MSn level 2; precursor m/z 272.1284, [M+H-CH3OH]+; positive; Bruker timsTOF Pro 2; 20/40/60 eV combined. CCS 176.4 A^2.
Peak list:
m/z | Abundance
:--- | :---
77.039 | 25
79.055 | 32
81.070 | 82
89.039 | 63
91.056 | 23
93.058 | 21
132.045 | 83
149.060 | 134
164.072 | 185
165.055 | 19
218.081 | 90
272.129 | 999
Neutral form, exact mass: 303.1471. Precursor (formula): C16H18NO3+. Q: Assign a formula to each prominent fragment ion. 218.081 C12H12NO3+, 164.072 C9H10NO2+, 149.060 C9H9O2+, 132.045 C8H6NO+, 89.039 C7H5+, 81.070 C6H9+, 79.055 C6H7+. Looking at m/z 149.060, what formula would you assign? C9H9O2+. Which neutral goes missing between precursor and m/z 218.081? C4H6. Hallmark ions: 91.056 = benzyl/tropylium, 77.039 = phenyl. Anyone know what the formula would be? C17H21NO4. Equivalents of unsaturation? 8. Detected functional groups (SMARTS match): ester, amide, methoxy, benzene ring. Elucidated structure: COC(=O)c1cc(CNC(=O)C2CC=CCC2)ccc1OC.
